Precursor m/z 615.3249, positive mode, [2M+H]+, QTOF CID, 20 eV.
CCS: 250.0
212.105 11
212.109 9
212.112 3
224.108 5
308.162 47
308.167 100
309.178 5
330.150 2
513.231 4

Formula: C17H22FNO3
Smiles: C1CCC(C(=O)Nc2cc(F)ccc2OCC2CCCO2)C1
